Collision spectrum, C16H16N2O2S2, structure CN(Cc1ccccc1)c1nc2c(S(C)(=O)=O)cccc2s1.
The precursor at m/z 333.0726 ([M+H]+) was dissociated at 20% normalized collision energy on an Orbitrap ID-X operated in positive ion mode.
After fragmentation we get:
high [> 30 %]: [333.0723 [C16H17N2O2S2+]]
mid [5–30 %]: [91.0537 [C7H7+]]
